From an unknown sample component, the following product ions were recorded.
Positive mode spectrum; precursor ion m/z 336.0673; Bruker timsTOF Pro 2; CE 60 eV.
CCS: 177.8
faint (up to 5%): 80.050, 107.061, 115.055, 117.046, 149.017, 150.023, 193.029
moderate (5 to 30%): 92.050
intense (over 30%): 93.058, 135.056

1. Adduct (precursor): [M+H]+
2. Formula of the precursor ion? C16H16Cl2N3O+
3. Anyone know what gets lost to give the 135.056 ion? C9H9Cl2N
4. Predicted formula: C16H15Cl2N3O
5. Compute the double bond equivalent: 10
6. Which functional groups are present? urea; benzene ring; pyridine; aryl chloride
7. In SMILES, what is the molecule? O=C(NCc1cccnc1)N1CCc2c(Cl)cc(Cl)cc2C1
8. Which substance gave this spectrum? 5,7-dichloro-N-[(pyridin-3-yl)methyl]-1,2,3,4-tetrahydroisoquinoline-2-carboxamide
